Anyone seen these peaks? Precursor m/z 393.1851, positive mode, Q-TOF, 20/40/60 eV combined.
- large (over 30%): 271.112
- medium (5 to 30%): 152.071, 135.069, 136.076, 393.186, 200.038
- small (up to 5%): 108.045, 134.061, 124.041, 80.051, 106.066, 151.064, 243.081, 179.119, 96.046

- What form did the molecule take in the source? [M+H]+
- What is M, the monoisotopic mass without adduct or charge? 392.1770
- Formula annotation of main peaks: 152.071 C8H10NO2+, 136.076 C8H10NO+, 135.069 C8H9NO+
- What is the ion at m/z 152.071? C8H10NO2+
- Which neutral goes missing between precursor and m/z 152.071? C12H19NO2S
- What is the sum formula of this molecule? C20H28N2O4S
- Present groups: sulfonamide, benzene ring, pyridine
- Any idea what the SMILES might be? c1(C)ccc(C)cc1OCCCn1cc(S(=O)(=O)N(CC)CC)ccc1=O
